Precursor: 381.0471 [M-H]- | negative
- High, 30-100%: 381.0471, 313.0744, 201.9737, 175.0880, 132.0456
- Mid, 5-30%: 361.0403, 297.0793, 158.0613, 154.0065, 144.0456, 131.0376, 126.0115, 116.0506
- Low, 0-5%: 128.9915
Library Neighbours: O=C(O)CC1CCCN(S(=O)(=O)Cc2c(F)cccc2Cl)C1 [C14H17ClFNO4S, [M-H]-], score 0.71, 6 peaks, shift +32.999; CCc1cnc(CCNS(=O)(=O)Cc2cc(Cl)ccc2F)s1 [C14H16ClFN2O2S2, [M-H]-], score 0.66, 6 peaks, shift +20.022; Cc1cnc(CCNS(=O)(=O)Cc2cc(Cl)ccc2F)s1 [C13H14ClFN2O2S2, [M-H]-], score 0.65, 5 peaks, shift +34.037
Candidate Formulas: C18H9ClF2N6 (-0.4 ppm), C12H10F4N4O6 (+1.9 ppm), C17H16ClFN2O3S (-2.7 ppm), C17H14Cl2F2N4 (-5.2 ppm), C14H17ClF2N2O4S (-5.7 ppm); 203 CHNOPSFCl formulas within 10 ppm
Formula: C17H16ClFN2O3S
Fragments: 361.0403 C17H14ClN2O3S-; 201.9737 C7H5ClNO2S-; 175.0880 C10H11N2O-; 158.0613 C10H8NO-; 144.0456 C9H6NO-; 132.0456 C8H6NO-; 116.0506 C8H6N-
Smiles: O=C1Cc2ccccc2N1CCNS(=O)(=O)Cc1cc(Cl)ccc1F
Instrument: Bruker timsTOF Pro 2
Collision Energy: stepped 20/40/60 eV
Ccs: 175.4
